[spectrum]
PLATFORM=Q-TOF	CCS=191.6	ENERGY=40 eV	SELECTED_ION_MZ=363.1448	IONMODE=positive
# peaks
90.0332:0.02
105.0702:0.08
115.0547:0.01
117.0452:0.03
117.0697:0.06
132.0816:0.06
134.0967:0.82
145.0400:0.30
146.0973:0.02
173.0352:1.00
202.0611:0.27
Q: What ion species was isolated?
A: [M+H]+
Q: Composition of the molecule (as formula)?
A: C20H18N4O3
Q: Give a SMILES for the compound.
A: c1ccc2c(c1)CN(C(=O)CNC(=O)c1n[nH]c(=O)c3ccccc13)CC2
